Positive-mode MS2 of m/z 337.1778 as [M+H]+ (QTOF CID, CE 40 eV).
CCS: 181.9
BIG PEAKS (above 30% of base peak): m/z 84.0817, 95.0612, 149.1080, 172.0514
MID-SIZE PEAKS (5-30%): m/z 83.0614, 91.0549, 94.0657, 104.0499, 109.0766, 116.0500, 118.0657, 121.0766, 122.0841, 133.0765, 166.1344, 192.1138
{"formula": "C18H20N6O", "smiles": "Cn1nccc1C1CCCCN1C(=O)c1nn[nH]c1-c1ccccc1"}
